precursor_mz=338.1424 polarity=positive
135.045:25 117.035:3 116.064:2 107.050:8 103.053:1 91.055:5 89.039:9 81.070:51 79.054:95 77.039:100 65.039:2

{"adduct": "[M+H]+", "neutral_mass": "337.1348", "formula": "C17H23NO4S", "fragments": "135.045 C8H7O2+; 89.039 C7H5+; 81.070 C6H9+; 79.054 C6H7+; 77.039 C6H5+", "diagnostic_ions": "77.039 = phenyl", "smiles": "S(=O)(=O)(NCC1C=CCC1)c1ccc(C)c(C(=O)OC(C)C)c1", "instrument": "Bruker timsTOF Pro 2", "collision_energy": "60 eV", "ccs": "182.0"}
